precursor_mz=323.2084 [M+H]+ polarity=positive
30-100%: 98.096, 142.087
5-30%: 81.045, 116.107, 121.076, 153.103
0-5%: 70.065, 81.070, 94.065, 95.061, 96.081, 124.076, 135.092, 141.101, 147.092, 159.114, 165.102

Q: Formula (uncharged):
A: C16H26N4O3
Q: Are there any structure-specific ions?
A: 70.065 = pyrrolinium (proline/pyrrolidine immonium)
Q: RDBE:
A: 6
Q: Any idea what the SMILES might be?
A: CC(O)C1CCCN1C(=O)NCC1CCCOC1c1cn[nH]c1
Q: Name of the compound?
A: (2R)-2-(1-hydroxyethyl)-N-{[(2RS,3SR)-2-(1H-pyrazol-4-yl)oxan-3-yl]methyl}pyrrolidine-1-carboxamide
Q: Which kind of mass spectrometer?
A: Bruker timsTOF Pro 2
Q: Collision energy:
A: 40 eV
Q: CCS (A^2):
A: 173.3
